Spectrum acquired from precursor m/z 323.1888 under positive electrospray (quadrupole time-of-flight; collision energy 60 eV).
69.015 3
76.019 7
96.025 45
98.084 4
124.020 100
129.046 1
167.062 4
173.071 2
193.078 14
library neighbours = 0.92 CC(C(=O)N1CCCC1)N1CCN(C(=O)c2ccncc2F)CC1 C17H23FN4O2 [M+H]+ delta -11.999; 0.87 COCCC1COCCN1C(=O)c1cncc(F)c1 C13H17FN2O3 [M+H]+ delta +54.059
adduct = [M+H]+
formula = C16H23FN4O2
fragments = 193.078 C10H10FN2O+, 124.020 C6H3FNO+, 96.025 C5H3FN+
rdbe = 7
name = N-(butan-2-yl)-2-[4-(3-fluoropyridine-4-carbonyl)piperazin-1-yl]acetamide
smiles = CCC(C)NC(=O)CN1CCN(C(=O)c2ccncc2F)CC1
